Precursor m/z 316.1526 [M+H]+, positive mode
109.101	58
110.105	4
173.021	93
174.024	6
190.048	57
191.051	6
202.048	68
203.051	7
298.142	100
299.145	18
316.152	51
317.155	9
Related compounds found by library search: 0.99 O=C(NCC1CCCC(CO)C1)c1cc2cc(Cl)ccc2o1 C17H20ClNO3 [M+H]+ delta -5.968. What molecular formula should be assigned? C16H20F3NO2. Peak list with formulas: 298.142 C16H19F3NO+, 202.048 C9H7F3NO+, 190.048 C8H7F3NO+, 173.021 C8H4F3O+, 109.101 C8H13+. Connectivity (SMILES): O=C(NCC1CCCC(CO)C1)c1cccc(C(F)F)c1F. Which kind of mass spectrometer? Bruker timsTOF Pro 2. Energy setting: 20 eV. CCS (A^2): 172.1.
